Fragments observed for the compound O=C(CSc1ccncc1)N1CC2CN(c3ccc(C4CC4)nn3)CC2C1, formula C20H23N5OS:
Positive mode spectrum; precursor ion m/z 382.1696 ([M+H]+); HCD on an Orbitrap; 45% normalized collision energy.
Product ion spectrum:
Tall: [231.161,152.016]
Medium: [229.145,124.021,382.170,91.054,186.103,257.140]
Short: [148.087,121.076,198.103,162.103,271.156,136.087]
